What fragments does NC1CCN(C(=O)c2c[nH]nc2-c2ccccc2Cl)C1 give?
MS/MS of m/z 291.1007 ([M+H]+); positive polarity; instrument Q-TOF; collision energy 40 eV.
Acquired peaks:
m/z = 87.0923; 149.0161; 150.0115; 178.0063; 205.0172
Relative intensity = 5; 3; 8; 22; 100
